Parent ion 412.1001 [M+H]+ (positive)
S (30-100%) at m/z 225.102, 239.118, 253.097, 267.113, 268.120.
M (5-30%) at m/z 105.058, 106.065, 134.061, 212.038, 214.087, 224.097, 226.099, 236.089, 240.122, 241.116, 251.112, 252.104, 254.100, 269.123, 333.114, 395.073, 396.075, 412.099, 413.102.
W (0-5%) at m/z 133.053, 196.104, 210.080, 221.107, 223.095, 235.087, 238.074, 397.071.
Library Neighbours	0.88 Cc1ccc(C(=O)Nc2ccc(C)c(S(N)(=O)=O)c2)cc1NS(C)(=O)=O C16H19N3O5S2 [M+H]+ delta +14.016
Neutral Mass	411.0923
Formula	C17H21N3O5S2
Groups	amide, aniline nitrogen, sulfonamide, benzene ring
Smiles	Cc1ccc(C(=O)Nc2cc(S(N)(=O)=O)cc(C)c2C)cc1NS(C)(=O)=O
Instrument	Bruker timsTOF Pro 2
Collision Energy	20/40/60 eV combined
Ccs	205.0
